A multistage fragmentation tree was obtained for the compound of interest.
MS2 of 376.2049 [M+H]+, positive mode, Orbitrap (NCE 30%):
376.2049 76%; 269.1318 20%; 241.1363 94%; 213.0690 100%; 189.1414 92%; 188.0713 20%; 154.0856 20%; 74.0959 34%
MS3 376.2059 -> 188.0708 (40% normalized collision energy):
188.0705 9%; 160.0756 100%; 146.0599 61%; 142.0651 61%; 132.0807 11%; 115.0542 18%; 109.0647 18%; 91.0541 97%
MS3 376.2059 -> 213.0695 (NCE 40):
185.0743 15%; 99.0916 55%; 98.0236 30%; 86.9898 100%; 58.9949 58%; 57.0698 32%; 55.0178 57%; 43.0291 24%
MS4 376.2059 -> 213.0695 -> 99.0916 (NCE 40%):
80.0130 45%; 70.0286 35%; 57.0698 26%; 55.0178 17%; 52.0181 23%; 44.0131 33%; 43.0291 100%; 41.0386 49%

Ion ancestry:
C20H30N3O2S+ -(C9H20N2S)-> C11H10NO2+
C20H30N3O2S+ -(C11H17N)-> C9H13N2O2S+ -(C4H2O2S)-> C5H11N2+
formula: C20H29N3O2S
smiles: CCCCN=C1SC(CC(=O)Nc2cccc(C)c2)C(=O)N1CCCC
